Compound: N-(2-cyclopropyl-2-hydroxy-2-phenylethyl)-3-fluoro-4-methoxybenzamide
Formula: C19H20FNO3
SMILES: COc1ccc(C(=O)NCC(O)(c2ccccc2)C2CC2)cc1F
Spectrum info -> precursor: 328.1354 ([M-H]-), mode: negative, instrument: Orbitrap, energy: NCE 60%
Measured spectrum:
- S [above 30% of base peak]: 95.030 / 105.034 / 110.017 / 111.024 / 123.044 / 125.040 / 126.011 / 138.011 / 166.030
- M [5-30%]: 41.998 / 75.023 / 108.021 / 113.004 / 124.040 / 138.035 / 169.030
